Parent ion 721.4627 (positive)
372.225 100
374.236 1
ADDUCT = [2M+Na]+
FORMULA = C19H31N3O3
PRECURSOR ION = C38H62N6NaO6+
INSTRUMENT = Bruker timsTOF Pro 2
COLLISION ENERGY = stepped 20/40/60 eV
